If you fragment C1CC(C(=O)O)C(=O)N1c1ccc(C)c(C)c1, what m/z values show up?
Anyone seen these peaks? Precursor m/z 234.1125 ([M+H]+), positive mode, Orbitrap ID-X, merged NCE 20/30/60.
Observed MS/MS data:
41.0385:7.7 [C3H5+]
69.0332:4.3 [C4H5O+]
105.0696:9.0 [C8H9+]
131.0727:6.9 [C9H9N+]
132.0805:9.7 [C9H10N+]
144.0806:6.8 [C10H10N+]
145.0884:8.7 [C10H11N+]
146.0599:18.2 [C9H8NO+]
160.0757:4.8 [C10H10NO+]
160.1120:6.7 [C11H14N+]
188.1069:100.0 [C12H14NO+]
234.1123:18.5 [C13H16NO3+]
